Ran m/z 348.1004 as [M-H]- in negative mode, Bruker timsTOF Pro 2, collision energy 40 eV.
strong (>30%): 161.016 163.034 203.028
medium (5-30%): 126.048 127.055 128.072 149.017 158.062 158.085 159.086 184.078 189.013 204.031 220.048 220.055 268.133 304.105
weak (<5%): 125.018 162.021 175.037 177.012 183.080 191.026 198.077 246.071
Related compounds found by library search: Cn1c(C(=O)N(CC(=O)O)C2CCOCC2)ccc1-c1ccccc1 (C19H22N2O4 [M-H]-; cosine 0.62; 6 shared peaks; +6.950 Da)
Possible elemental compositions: C10H24ClN3O6S (+0.7 ppm), C18H20ClNO4 (-1.2 ppm), C8H21ClFN7O3S (-6.4 ppm), C11H22F2NO7P (-7.2 ppm), C24H15NO2 (-7.5 ppm); 88 CHNOPSFCl formulas within 10 ppm
What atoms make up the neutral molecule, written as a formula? C18H20ClNO4
Total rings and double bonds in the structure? 9
What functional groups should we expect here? carboxylic acid; amide; benzene ring; aryl chloride
What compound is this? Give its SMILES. O=C(O)CN(C(=O)C1C2Cc3c(Cl)cccc3C21)C1CCOCC1
